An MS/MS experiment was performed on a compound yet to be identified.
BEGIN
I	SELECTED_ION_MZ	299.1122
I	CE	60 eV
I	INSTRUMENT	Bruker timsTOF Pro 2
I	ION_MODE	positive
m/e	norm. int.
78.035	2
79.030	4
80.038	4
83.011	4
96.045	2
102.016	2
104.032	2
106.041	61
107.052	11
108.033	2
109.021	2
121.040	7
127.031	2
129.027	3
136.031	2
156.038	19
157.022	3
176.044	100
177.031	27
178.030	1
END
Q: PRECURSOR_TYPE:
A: [M+H]+
Q: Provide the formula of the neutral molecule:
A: C13H13F3N4O
Q: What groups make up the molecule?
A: amide; pyridine; pyrazole; trifluoromethyl
Q: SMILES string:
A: c1cncc(N(CC)C(=O)c2ccn(CC(F)(F)F)n2)c1
